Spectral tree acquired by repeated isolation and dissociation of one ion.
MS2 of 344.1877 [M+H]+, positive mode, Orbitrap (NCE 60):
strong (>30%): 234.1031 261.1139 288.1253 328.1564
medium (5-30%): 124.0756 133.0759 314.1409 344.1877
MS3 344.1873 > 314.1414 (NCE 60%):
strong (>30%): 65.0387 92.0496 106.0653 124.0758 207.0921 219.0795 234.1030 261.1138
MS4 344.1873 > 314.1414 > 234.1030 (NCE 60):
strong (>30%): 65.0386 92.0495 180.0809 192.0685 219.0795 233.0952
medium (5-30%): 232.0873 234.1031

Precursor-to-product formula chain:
C21H22N5+ -(C2H6)-> C19H16N5+ -(C4H4N2)-> C15H12N3+
formula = C21H21N5
smiles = Cc1cccc(-c2[nH]c(C(C)(C)C)nc2-c2ccc3nccnc3c2)n1
